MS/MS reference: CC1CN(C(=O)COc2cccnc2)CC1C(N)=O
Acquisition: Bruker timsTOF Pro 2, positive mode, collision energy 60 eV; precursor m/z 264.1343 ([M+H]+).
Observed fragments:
78.035 60 C5H4N+
82.066 100 C5H8N+
83.050 46 C5H7O+
84.082 89 C5H10N+
96.046 19 C5H6NO+
96.082 42 C6H10N+
108.045 25 C6H6NO+
112.077 61 C6H10NO+
Ion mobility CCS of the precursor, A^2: 156.5
